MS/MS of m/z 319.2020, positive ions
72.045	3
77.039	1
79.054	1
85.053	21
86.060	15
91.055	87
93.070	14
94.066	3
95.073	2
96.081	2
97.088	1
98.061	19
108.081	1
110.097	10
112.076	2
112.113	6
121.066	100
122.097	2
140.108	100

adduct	[M+H]+
formula	C18H26N2O3
fragments	140.108 C8H14NO+; 121.066 C8H9O+; 98.061 C5H8NO+; 91.055 C7H7+; 85.053 C4H7NO+
smiles	O(C)c1ccccc1CN(C)C(=O)CN1CCOCC1C1CC1
instrument	Bruker timsTOF Pro 2
collision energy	40 eV
ccs	174.5
